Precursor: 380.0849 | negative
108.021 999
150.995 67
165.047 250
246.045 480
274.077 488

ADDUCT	[M-H]-
CANDIDATE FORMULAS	C10H26Cl2N5O2PS (0.0 ppm), C10H20FNO13 (+0.8 ppm), C24H16NO2P (+0.8 ppm), C17H20ClN3O3S (+2.1 ppm), C12H25Cl2NO8 (-9.3 ppm); 153 CHNOPSFCl formulas within 10 ppm
FORMULA	C17H20ClN3O3S
FRAGMENTS	246.045 C12H9ClN3O-, 165.047 C10H10Cl-, 150.995 C8H4ClO-, 108.021 C4H2N3O-
SMILES	CS(=O)(=O)CCn1ccc(NC(=O)C2(c3cccc(Cl)c3)CCC2)n1
INSTRUMENT	Bruker timsTOF Pro 2
COLLISION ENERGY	40 eV
CCS	193.5
